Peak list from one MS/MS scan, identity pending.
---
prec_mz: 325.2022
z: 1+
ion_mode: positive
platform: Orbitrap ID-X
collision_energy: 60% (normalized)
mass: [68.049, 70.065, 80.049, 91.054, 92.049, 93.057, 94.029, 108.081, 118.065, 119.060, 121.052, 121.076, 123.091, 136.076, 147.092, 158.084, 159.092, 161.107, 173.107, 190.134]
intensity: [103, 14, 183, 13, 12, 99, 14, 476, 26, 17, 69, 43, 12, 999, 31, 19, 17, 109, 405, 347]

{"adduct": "[M+H]+", "formula": "C19H24N4O", "smiles": "CC(C)c1[nH]ccc1C(=O)N1Cc2ncccc2N2CCCC2C1"}
